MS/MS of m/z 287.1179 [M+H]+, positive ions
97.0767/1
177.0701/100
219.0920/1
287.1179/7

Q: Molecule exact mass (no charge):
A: 286.1100
Q: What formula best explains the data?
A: C11H18N4O3S
Q: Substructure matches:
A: tertiary amine, sulfonamide, piperazine
Q: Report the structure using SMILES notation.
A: CS(=O)(=O)N1CCN(Cc2noc(C3CC3)n2)CC1
Q: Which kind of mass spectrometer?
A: Bruker timsTOF Pro 2
Q: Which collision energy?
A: 20 eV
Q: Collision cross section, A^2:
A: 165.4
